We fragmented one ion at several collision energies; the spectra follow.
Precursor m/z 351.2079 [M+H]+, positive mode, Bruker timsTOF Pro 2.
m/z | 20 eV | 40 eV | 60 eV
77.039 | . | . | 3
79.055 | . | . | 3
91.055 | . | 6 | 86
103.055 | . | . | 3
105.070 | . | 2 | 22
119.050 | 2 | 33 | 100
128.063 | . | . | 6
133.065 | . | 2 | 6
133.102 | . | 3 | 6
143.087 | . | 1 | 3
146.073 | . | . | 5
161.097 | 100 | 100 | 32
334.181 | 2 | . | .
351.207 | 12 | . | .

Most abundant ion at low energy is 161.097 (C11H13O+); at high energy it is 119.050 (C8H7O+).
1. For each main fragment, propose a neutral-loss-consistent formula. 161.097 C11H13O+, 119.050 C8H7O+, 105.070 C8H9+, 91.055 C7H7+
2. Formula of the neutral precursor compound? C22H26N2O2
3. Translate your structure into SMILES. CC1(C)Cc2cccc(CNCc3cccc(N4CCCC4=O)c3)c2O1
